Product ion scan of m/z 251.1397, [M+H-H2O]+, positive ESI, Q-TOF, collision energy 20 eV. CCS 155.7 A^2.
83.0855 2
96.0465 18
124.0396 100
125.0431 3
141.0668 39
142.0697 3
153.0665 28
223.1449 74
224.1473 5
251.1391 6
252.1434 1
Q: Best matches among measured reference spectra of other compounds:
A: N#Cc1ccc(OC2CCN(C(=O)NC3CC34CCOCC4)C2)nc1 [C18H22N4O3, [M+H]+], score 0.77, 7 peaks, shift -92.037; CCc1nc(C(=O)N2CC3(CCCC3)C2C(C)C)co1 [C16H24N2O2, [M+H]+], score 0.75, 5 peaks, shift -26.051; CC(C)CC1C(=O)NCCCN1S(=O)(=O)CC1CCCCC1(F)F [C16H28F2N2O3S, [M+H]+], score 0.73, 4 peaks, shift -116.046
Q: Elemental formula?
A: C13H20N2O4
Q: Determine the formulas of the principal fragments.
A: 223.1449 C12H19N2O2+; 153.0665 C7H9N2O2+; 141.0668 C6H9N2O2+; 124.0396 C6H6NO2+; 96.0465 C5H6NO+
Q: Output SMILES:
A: CCC(CC)(CNC(=O)c1oc(C)nc1C)C(=O)O
